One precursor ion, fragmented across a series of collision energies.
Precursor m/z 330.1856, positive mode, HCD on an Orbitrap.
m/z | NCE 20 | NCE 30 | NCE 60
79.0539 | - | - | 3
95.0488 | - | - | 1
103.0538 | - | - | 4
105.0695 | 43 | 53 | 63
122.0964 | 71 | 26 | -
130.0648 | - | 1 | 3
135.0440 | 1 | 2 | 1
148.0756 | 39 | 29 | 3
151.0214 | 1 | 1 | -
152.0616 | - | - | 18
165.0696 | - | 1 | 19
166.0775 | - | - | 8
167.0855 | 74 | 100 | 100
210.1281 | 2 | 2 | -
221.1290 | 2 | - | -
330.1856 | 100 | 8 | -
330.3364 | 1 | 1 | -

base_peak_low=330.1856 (C23H24NO+); base_peak_high=167.0855 (C13H11+)
ADDUCT: [M+H]+
FRAGMENTS: 167.0855 C13H11+, 165.0696 C13H9+, 148.0756 C9H10NO+, 122.0964 C8H12N+, 105.0695 C8H9+
FORMULA: C23H23NO
SMILES: O=C(CC(c1ccccc1)c1ccccc1)NCCc1ccccc1
